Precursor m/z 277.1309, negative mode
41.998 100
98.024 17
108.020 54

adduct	[M-H]-
candidate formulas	C13H18N4O3 (+1.0 ppm), C13H26O2S2 (+2.7 ppm), C10H19FN4O4 (-3.1 ppm), C11H23N2O4P (-4.9 ppm); 6 CHNOPSFCl formulas within 5 ppm
formula	C13H18N4O3
diagnostic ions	41.998 = cyanate
groups	amide; lactam; pyrazole
smiles	O=C1CC(C(=O)Nc2cnn(CC3CCCO3)c2)CN1
instrument	Orbitrap ID-X
collision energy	60% (normalized)
